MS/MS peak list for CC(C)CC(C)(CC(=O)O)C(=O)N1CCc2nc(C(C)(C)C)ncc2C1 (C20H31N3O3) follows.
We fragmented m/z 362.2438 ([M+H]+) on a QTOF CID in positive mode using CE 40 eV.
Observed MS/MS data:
High: 175.123 218.127 316.238 344.233 163.122. Mid: 189.139 192.150 109.077 190.134 134.094 93.072 151.124.
